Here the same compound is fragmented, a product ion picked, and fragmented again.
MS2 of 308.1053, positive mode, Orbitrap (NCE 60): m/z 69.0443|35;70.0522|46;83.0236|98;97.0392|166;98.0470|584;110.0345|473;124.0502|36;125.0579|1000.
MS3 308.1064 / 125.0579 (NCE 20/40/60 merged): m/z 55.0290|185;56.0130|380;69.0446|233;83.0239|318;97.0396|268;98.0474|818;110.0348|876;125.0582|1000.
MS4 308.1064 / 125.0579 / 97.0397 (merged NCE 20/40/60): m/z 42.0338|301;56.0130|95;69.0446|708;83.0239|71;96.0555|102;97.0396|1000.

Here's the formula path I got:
C14H18N3O3S+, minus C9H11O2S gives C5H7N3O+, minus CH2N gives C4H5N2O+
ADDUCT	[M+H]+
FORMULA	C14H17N3O3S
SMILES	COc1ncc(NS(=O)(=O)c2c(C)cc(C)cc2C)cn1
